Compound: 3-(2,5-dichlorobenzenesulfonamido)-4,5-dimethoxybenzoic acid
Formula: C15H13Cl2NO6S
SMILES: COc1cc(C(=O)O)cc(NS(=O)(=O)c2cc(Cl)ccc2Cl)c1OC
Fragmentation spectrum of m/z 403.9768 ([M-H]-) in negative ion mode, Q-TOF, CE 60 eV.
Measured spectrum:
strong (>30%): 265.9694 202.0072 144.9619 [C6H3Cl2-]
medium (5-30%): 293.9635 230.0013 136.0403 [C7H6NO2-] 93.0219
weak (<5%): 329.9399 [C12H6Cl2NO4S-] 238.9677 228.9910 208.9232 [C6H3Cl2O2S-] 166.0296
CCS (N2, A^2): 182.0
